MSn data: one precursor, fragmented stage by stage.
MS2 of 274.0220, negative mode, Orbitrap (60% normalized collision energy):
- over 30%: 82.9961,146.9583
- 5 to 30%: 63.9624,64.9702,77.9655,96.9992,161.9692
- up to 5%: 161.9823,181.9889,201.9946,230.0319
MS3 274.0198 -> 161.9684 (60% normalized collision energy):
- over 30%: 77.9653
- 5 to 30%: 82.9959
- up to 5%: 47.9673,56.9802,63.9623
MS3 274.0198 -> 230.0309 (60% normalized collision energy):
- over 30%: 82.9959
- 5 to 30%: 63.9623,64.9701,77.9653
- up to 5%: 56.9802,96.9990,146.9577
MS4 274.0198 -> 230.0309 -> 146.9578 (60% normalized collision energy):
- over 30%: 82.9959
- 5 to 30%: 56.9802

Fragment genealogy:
C10H12NO4S2- -(C6H8O2)-> C4H4NO2S2-
C10H12NO4S2- -(CO2)-> C9H12NO2S2- -(C5H9N)-> C4H3O2S2-
ADDUCT	[M-H]-
FORMULA	C10H13NO4S2
SMILES	O=C(O)C1CCCN(S(=O)(=O)c2cccs2)C1
